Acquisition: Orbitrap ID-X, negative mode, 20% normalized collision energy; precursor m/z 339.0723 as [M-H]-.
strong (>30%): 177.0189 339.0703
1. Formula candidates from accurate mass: C15H16O9 (+0.4 ppm), C12H17FO10 (-2.9 ppm), C14H11F3N4O3 (+3.7 ppm); 47 CHNOPSFCl formulas within 5 ppm
2. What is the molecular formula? C15H16O9
3. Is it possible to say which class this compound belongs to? Phenylpropanoids and polyketides > Coumarins and derivatives > Coumarin glycosides
4. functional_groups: phenol; alcohol; glycoside; benzene ring
5. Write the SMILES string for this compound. O=c1ccc2cc(OC3OC(CO)C(O)C(O)C3O)c(O)cc2o1
6. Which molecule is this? Esculin
7. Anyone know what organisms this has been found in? Fraxinus ornus, Fraxinus longicuspis, Taraxacum officinale and others
